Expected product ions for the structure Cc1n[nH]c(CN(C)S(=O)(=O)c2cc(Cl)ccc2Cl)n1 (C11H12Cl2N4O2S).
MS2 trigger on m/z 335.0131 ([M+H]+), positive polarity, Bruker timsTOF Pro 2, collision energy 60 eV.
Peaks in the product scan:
68.0494:2.1 | 84.0556:5.3 = C3H6N3+ | 96.0559:33.7 = C4H6N3+ | 97.0636:100.0 | 108.9842:7.1 = C6H2Cl+ | 144.9608:12.5 = C6H3Cl2+
CCS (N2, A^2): 172.7
